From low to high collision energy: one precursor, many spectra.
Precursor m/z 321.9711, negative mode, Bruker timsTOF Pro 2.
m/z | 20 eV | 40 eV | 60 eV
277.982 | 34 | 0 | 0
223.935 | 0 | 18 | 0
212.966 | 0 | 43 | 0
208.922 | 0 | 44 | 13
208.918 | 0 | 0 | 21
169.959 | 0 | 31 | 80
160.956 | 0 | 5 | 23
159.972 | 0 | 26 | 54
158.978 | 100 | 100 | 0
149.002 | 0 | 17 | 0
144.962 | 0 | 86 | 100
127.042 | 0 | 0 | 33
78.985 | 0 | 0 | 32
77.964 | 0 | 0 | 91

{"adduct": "[M-H]-", "fragments": "277.982 C10H10Cl2NO2S-, 223.935 C6H4Cl2NO2S-, 212.966 C8H4ClNO2S-, 208.922 C6H3Cl2O2S-, 144.962 C6H3Cl2-, 77.964 NO2S-", "formula": "C11H11Cl2NO4S", "smiles": "O=C(O)CC1(NS(=O)(=O)c2ccc(Cl)c(Cl)c2)CC1"}
